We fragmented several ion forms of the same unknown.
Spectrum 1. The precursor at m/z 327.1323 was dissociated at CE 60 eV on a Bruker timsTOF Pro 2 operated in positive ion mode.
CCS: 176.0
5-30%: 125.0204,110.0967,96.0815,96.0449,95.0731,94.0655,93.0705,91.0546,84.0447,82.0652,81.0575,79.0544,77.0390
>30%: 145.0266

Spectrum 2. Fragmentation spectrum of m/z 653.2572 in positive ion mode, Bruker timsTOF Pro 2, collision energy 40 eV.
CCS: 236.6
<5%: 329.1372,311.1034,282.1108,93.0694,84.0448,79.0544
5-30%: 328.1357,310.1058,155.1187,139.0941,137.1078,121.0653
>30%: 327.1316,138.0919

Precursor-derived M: 326.1250 from 327.1323 as [M+H]+; 326.1250 from 653.2572 as [2M+H]+.
Question: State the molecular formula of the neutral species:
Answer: C16H17F3N2O2
Question: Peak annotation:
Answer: from the [M+H]+ precursor, 145.0266 C7H4F3+; 110.0967 C7H12N+; 91.0546 C7H7+; 79.0544 C6H7+; 77.0390 C6H5+
Question: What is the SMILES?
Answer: O=C(Cc1cc(F)c(F)cc1F)NC1CCC(=O)NC1C1CC1
